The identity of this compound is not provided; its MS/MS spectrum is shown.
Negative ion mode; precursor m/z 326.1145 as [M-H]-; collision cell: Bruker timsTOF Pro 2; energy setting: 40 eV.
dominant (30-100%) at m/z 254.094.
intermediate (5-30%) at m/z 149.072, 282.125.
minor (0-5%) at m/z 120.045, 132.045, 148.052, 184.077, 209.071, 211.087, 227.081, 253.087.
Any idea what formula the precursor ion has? C17H16N3O4-. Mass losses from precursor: CO2 (carbon dioxide) to 282.125. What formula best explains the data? C17H17N3O4. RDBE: 11. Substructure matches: carboxylic acid; amide; benzene ring; pyrimidine. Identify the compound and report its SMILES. CCn1cnc2c(c1=O)CCN(C(=O)c1ccc(C(=O)O)cc1)C2. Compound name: 4-{3-ethyl-4-oxo-3H,4H,5H,6H,7H,8H-pyrido[3,4-d]pyrimidine-7-carbonyl}benzoic acid.
